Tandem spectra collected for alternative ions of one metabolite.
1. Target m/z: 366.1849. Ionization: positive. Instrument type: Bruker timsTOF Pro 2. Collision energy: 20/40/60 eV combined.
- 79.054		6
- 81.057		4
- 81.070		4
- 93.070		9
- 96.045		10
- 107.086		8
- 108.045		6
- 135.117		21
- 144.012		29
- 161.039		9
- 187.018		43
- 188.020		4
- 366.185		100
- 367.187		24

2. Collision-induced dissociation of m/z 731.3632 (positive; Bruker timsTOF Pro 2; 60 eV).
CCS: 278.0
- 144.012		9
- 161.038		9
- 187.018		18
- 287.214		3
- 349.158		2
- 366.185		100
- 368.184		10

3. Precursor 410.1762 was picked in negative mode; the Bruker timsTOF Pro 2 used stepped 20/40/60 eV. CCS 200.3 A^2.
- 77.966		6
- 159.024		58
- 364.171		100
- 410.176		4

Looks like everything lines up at 365.1776 from 366.1849 as [M+H]+, 365.1780 from 731.3632 as [2M+H]+, 365.1780 from 410.1762 as [M+HCOO]- neutral.
1. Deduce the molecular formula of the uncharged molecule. C18H27N3O3S
2. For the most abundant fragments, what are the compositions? from the [M+H]+ precursor, 144.012 C5H6NO2S+, 135.117 C10H15+, 107.086 C8H11+, 93.070 C7H9+, 79.054 C6H7+
3. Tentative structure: C12CC3CC(C1)CC(CCNC(=O)c1cc(S(N)(=O)=O)cn1C)(C3)C2
